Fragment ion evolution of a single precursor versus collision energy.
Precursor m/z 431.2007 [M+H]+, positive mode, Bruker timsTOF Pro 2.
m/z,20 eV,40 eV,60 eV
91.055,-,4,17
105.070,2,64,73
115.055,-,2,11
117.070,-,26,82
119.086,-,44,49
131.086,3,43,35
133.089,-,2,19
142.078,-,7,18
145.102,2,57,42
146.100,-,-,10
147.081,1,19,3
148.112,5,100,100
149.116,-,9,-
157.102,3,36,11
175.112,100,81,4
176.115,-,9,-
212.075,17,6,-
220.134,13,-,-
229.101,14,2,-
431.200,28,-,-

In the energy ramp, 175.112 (C12H15O+) starts as the base peak and 148.112 (C10H14N+) ends as it.
Write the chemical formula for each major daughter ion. 220.134 C13H18NO2+; 212.075 C10H14NO2S+; 175.112 C12H15O+; 157.102 C12H13+; 148.112 C10H14N+; 147.081 C10H11O+; 145.102 C11H13+; 142.078 C11H10+. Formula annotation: C23H30N2O4S. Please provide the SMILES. Cc1ccc(C2(C(=O)NC(C)c3ccc(S(=O)(=O)N(C)C)cc3)CCOCC2)cc1.
